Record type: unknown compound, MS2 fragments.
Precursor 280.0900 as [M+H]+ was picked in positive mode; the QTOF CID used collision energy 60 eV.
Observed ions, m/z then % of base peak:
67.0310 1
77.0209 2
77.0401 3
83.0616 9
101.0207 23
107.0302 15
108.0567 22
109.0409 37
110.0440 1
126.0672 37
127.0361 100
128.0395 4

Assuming [M+H]+, subtracting the adduct gives 280.0900 - 1.0073 = 279.0827 Da for the neutral.
Accurate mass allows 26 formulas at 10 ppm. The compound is C13H11F2N3O2 (+2.8 ppm, 9 rings plus double bonds).
Fragment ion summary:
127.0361 C7H5F2+, loss of C6H7N3O2
83.0616 C4H7N2+, loss of C9H5F2NO2
Substructures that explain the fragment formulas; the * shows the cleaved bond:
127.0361 *Cc1ccc(F)c(F)c1
The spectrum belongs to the C13H11F2N3O2 compound Cc1cc(NC(=O)Cc2ccc(F)c(F)c2)nc(=O)[nH]1.
